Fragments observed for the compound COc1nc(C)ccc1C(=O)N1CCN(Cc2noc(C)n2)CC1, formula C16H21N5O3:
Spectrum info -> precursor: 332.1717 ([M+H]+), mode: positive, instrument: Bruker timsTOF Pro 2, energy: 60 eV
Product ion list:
79.0427 4 C5H5N+
92.0504 100 C6H6N+
94.0658 12 C6H8N+
107.0372 12
120.0454 38 C7H6NO+
122.0612 4 C7H8NO+
138.0555 4 C7H8NO2+
150.0558 83 C8H8NO2+
